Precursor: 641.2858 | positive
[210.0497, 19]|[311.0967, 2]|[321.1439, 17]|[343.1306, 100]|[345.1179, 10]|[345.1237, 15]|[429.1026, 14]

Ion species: [2M+H]+. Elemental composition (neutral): C16H21ClN4O. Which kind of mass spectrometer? Bruker timsTOF Pro 2. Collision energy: stepped 20/40/60 eV. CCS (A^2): 229.8.
